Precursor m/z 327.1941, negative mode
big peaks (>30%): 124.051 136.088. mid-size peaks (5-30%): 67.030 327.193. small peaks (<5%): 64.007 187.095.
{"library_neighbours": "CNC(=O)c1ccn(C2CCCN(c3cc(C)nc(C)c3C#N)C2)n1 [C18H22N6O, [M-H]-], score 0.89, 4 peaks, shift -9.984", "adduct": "[M-H]-", "neutral_mass": "328.2012", "candidate_formulas": "C17H24N6O (+0.7 ppm), C21H28O3 (-7.5 ppm), C14H28N6OS (-9.6 ppm); 25 CHNOPSFCl formulas within 10 ppm", "formula": "C17H24N6O", "fragments": "136.088 C7H10N3-, 124.051 C5H6N3O-, 67.030 C3H3N2-, 64.007 C3N2-", "rdbe": "9", "groups": "amide, piperidine, pyrazole, pyrimidine", "smiles": "CCc1nc(C)cc(N2CCCC(n3ccc(C(=O)NC)n3)C2)n1", "instrument": "Bruker timsTOF Pro 2", "collision_energy": "20 eV", "ccs": "183.7"}
